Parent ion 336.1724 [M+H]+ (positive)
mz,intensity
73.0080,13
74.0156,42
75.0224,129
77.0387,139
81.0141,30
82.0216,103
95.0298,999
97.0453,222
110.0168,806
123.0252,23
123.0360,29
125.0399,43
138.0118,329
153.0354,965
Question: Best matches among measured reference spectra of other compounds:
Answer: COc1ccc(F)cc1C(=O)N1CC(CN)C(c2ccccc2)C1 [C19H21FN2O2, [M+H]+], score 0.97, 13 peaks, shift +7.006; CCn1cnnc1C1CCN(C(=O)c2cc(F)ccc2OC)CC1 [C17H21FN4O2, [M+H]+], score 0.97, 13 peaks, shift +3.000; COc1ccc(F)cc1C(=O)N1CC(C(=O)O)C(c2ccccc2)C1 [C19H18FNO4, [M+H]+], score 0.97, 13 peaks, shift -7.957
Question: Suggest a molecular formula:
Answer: C17H22FN3O3
Question: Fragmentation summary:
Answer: 153.0354 C8H6FO2+; 97.0453 C6H6F+; 95.0298 C6H4F+
Question: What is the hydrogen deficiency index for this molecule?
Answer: 8
Question: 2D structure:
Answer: COc1ccc(F)cc1C(=O)N1CCC2C(C1)NC(=O)N2C(C)C
Question: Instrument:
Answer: Bruker timsTOF Pro 2
Question: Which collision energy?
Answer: 60 eV
Question: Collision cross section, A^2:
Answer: 168.9
